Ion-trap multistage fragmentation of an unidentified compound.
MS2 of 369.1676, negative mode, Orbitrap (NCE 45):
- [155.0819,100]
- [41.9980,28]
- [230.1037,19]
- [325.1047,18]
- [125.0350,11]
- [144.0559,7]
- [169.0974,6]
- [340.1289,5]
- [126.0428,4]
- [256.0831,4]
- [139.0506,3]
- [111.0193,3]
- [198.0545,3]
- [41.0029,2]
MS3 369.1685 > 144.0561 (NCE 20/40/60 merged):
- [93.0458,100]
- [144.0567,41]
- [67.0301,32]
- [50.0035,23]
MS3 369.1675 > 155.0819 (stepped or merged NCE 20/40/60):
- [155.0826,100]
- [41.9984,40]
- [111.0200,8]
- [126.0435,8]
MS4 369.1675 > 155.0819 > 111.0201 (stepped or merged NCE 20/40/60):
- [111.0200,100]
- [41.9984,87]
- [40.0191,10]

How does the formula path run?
C18H21N6O3- -(C10H15N3O3)-> C8H6N3-
C18H21N6O3- -(C11H10N4O)-> C7H11N2O2- -(C3H8)-> C4H3N2O2-
{"adduct": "[M-H]-", "formula": "C18H22N6O3", "smiles": "CCC1(CC)NC(=O)N(CC(=O)NCc2ccnc(-n3ccnc3)c2)C1=O"}
